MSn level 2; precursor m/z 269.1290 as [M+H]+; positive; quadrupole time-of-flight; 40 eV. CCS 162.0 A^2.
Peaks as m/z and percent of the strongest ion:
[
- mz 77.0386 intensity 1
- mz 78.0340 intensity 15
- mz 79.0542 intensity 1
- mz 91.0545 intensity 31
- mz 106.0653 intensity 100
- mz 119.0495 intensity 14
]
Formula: C16H16N2O2
Smiles: CC(NC(=O)C1Cc2ccccc2O1)c1ccccn1
